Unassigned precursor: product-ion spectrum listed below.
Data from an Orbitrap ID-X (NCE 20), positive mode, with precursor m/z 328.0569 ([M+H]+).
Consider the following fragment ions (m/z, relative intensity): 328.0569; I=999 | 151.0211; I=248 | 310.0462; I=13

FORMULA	C16H13N3OS2
SMILES	n1ccccc1-c1csc(NC(=O)c2cccc(SC)c2)n1
